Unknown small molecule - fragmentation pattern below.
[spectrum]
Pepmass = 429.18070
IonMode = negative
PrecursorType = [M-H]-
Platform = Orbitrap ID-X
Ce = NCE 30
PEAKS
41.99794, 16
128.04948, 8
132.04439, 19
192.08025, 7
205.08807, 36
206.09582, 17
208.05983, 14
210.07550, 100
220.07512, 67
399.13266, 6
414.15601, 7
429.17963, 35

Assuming [M-H]-, subtracting the adduct gives 429.18070 + 1.0073 = 430.1880 Da for the neutral.
Mass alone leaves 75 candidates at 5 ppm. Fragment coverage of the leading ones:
C20H27N6O3P -0.6 ppm, 57%
C14H26F4N8OS -1.5 ppm, 79%
C16H24F2N8O4 -2.0 ppm, 65%
C24H28F2N2OS -2.5 ppm, 96%
C26H26N2O4 -3.0 ppm, 100%
Looks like C26H26N2O4 is the answer: fragments fit, -3.0 ppm, RDBE 15.
So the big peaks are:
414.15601 C25H22N2O4-, loss of a methyl radical (CH3)
399.13266 C24H19N2O4-, loss of C2H6
210.07550 C10H12NO4-, loss of C16H13N
208.05983 C10H10NO4-, loss of C16H15N
206.09582 C15H12N-, loss of C11H13NO4
132.04439 C8H6NO-, loss of C18H19NO3
128.04948 C9H6N-, loss of C17H19NO4
41.99794 CNO-, loss of C25H25NO3; cyanate
Suggested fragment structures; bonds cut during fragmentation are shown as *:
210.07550 *NC(=O)c1cc(OC)c(OC)c(OC)c1
208.05983 *NC(=O)c1cc(OC)c(OC)c(OC)c1
206.09582 *C(c1ccccc1)c1c[nH]c2ccccc12
128.04948 *C(*)c1c[nH]c2ccccc12
Result: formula C26H26N2O4, SMILES COc1cc(C(=O)NCC(c2ccccc2)c2c[nH]c3ccccc23)cc(OC)c1OC
What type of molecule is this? Organoheterocyclic compounds / Indoles and derivatives
